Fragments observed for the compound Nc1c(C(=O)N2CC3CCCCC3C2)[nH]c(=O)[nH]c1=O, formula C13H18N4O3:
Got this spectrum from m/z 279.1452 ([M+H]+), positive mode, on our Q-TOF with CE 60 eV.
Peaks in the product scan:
Big peaks (over 30%) | 126.0305 [C4H4N3O2+]	126.1288 [C8H16N+]
Mid-size peaks (5 to 30%) | 83.0246 [C3H3N2O+]	108.0209 [C4H2N3O+]	109.0038 [C4HN2O2+]	109.1020 [C8H13+]	154.0272
Small peaks (up to 5%) | 80.0495 [C5H6N+]
